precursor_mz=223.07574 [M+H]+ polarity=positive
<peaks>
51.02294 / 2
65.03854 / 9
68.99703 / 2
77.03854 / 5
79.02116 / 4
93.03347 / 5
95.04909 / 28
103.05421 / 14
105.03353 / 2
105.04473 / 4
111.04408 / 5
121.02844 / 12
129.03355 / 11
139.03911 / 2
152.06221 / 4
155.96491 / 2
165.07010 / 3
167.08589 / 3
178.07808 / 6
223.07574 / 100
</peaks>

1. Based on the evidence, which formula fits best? C15H10O2
2. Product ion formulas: 178.07808 C14H10+, 129.03355 C9H5O+, 103.05421 C8H7+, 77.03854 C6H5+
3. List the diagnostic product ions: 77.03854 = phenyl
4. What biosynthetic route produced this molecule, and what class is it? Shikimates and Phenylpropanoids / Flavonoids / Flavones
5. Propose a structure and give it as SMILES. c1ccc2c(=O)cc(-c3ccccc3)oc2c1
6. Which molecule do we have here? Flavone
7. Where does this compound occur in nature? Salvia officinalis, Medicago sativa, Grindelia hirsutula, Grindelia camporum and others
8. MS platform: Orbitrap ID-X
9. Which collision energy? stepped or merged NCE 20/60
